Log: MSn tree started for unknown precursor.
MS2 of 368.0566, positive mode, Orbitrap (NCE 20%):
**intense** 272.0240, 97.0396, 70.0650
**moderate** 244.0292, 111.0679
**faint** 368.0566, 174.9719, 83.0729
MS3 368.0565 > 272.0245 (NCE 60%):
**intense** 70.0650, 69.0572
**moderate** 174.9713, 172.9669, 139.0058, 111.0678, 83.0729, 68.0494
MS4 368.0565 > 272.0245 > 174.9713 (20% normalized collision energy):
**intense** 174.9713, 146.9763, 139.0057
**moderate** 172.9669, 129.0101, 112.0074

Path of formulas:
C16H16Cl2N3O3+ -(C4H4N2O)-> C12H12Cl2NO2+ -(C5H7NO)-> C7H5Cl2O+
Give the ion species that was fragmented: [M+H]+
Which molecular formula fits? C16H15Cl2N3O3
SMILES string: c1cc(OCC(=O)N2CCC(Oc3ccncn3)C2)c(Cl)cc1Cl
